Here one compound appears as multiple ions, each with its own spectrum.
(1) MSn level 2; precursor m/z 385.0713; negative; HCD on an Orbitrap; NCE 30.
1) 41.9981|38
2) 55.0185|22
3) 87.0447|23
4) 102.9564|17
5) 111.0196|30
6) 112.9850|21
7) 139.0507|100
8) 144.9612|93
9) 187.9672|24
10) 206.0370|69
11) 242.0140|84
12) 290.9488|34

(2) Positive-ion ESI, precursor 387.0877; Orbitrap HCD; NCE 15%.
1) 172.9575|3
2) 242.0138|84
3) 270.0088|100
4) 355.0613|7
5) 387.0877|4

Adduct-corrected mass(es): 386.0786 from 385.0713 as [M-H]-; 386.0804 from 387.0877 as [M+H]+.
Q: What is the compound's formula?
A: C17H20Cl2N2O4
Q: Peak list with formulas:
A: from the [M+H]+ precursor, 355.0613 C16H17Cl2N2O3+, 270.0088 C12H10Cl2NO2+, 242.0138 C11H10Cl2NO+
Q: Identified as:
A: methyl 3-{[1-(3,5-dichlorobenzoyl)pyrrolidin-2-yl]formamido}-2-methylpropanoate
Q: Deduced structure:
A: c1(Cl)cc(Cl)cc(C(=O)N2CCCC2C(=O)NCC(C)C(=O)OC)c1
